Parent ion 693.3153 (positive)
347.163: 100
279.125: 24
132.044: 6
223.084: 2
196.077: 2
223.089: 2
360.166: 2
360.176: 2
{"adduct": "[2M+H]+", "formula": "C19H18N6O", "fragments": "347.163 C19H19N6O+, 279.125 C16H15N4O+, 132.044 C8H6NO+", "smiles": "CCn1nnc2cc(C(=O)Nc3cccc(Cn4ccnc4)c3)ccc21", "instrument": "Bruker timsTOF Pro 2", "collision_energy": "stepped 20/40/60 eV", "ccs": "256.1"}
